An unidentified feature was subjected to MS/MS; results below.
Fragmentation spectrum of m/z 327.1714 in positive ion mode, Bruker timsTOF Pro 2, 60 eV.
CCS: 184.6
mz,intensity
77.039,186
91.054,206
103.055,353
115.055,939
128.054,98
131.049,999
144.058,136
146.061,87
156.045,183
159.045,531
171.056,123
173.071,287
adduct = [M+H]+
formula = C19H22N2O3
smiles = CC(C)(C)C1OCCC1c1nnc(C2=Cc3ccccc3OC2)o1
